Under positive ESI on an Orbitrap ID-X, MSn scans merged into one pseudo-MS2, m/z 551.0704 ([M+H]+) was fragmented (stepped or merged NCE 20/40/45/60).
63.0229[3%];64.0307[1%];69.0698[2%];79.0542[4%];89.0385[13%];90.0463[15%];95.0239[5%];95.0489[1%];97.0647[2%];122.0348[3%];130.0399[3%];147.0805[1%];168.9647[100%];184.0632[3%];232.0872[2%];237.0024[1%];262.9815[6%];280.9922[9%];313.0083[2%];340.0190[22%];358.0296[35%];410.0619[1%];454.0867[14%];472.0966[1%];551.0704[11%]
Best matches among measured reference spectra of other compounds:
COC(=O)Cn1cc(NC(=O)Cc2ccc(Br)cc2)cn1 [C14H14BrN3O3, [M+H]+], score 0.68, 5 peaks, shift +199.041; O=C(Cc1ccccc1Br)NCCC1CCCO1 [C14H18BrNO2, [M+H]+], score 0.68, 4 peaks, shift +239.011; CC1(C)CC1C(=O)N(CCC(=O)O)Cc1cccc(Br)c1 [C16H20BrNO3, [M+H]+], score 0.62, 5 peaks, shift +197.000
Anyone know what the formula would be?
C21H23BrN6O5S
Main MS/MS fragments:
454.0867 C21H21BrN5O2+, 358.0296 C15H13BrN5O+, 340.0190 C15H11BrN5+, 168.9647 C7H6Br+, 90.0463 C7H6+
IHD?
13
Q: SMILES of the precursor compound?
NS(=O)(=O)OCC1CC(Nc2ncncc2C(=O)c2ccn(Cc3cccc(Br)c3)n2)CC1O
